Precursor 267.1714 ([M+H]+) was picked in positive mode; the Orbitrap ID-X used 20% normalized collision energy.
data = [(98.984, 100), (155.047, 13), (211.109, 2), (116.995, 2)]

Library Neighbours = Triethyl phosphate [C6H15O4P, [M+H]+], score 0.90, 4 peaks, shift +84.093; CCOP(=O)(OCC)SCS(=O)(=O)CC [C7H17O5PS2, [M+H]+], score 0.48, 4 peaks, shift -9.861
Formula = C12H27O4P
Fragments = 155.047 C4H12O4P+
Smiles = C(C)CCOP(=O)(OCCCC)OCCCC
Name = Tributyl phosphate
